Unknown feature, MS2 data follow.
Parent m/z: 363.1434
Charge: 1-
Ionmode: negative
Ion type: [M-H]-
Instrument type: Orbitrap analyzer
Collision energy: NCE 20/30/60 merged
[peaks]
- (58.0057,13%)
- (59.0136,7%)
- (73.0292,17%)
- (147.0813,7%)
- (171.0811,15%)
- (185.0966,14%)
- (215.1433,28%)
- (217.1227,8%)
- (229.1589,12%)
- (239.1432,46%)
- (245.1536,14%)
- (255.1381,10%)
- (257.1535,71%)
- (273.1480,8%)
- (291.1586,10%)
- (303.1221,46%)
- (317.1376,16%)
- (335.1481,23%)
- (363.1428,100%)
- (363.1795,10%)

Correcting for [M-H]-, the parent compound comes out at 363.1434 + 1.0073 = 364.1507 Da.
The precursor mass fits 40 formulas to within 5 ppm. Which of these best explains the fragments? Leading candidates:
C20H25FO3S -0.5 ppm, 97%
C11H27F2N4O3PS -0.8 ppm, 98%
C12H27ClF2N4O2S -1.2 ppm, 96%
C19H24O7 -4.2 ppm, 100%
C10H26FN4O7P -4.5 ppm, 98%
In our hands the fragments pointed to C19H24O7: -4.2 ppm, RDBE 8.
With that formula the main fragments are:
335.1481 C18H23O6-, loss of carbon monoxide (CO)
317.1376 C18H21O5-, loss of formic acid (or H2O + CO) (CH2O2)
303.1221 C17H19O5-, loss of C2H4O2
257.1535 C17H21O2-, loss of C2H2O5
239.1432 C17H19O-, loss of C2H4O6
215.1433 C15H19O-, loss of C4H4O6
73.0292 C3H5O2-, loss of C16H18O5
Substructures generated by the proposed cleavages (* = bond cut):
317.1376 *C1C2C3(C)C(=O)OC2(C(O)C(O)C3O)C2CCC3CC12CC3=C
Which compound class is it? Prenol lipids / Diterpenoids
Answer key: Gibberellin A79 (C19H24O7); SMILES C1(O)C(O)C2(C)C(=O)OC3(C1O)C1CCC4CC1(CC4=C)C(C(=O)O)C23
